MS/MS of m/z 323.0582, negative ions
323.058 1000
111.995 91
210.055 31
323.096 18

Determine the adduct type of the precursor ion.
[M-H]-
Elemental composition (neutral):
C18H13ClN2O2
Determine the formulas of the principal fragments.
111.995 C5H3ClN-
Predicted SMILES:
O=C(Nc1ccc(Oc2ccccc2)cc1)c1ccnc(Cl)c1
MS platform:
Orbitrap ID-X
Collision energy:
NCE 20%
